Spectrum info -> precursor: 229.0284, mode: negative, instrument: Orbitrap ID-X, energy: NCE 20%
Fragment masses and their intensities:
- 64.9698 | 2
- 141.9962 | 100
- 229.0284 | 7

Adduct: [M-H]-
Fragments: 141.9962 C5H4NO2S-
Formula: C8H10N2O4S
Groups: carboxylic acid, sulfonamide, pyridine
Smiles: CN(CC(=O)O)S(=O)(=O)c1cccnc1
